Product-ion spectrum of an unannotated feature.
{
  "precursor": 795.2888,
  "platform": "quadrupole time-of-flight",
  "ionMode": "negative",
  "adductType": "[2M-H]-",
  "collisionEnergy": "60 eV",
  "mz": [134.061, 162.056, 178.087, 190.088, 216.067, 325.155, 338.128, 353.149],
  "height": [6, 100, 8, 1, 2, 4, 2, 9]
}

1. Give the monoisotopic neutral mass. 398.1478
2. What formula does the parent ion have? C42H43N4O12-
3. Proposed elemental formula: C21H22N2O6
4. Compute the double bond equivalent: 12
5. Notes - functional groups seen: carboxylic acid, amide, lactam, methoxy, benzene ring
6. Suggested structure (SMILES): c1cc(CNC(=O)CCN2C(=O)C(C)Oc3ccccc32)cc(C(=O)O)c1OC
